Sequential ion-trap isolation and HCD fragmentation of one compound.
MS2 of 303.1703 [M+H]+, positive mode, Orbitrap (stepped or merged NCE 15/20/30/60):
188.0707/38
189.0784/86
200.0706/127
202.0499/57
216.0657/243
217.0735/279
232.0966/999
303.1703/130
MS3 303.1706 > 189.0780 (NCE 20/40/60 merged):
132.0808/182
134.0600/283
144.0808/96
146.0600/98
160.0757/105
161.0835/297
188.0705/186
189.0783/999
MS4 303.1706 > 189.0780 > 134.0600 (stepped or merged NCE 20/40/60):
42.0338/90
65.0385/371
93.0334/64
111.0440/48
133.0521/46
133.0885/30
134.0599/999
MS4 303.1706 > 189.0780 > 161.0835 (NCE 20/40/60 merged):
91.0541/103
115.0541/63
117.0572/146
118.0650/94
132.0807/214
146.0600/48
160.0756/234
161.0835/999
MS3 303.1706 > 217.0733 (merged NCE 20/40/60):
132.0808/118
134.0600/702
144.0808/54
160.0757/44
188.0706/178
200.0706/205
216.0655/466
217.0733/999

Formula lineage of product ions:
C17H23N2O3+ -(C6H12NO)-> C11H11NO2+ -(CO)-> C10H11NO+
C17H23N2O3+ -(C5H12N)-> C12H11NO3+
Assigned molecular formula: C17H22N2O3. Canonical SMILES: c12c(OC)ccc(OC)c1[nH]c(C)c(CN1CCCC1)c2=O.
